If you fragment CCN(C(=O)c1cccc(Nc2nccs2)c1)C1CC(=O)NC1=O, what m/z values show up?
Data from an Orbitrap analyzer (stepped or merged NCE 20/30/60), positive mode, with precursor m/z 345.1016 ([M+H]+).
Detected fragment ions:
data = {131.0600: (314, "C8H7N2+"), 134.0056: 34, 148.0211: 61, 174.0244: (52, "C9H6N2S+"), 175.0322: (570, "C9H7N2S+"), 193.0429: 28, 203.0275: (999, "C10H7N2OS+"), 345.1014: (31, "C16H17N4O3S+")}
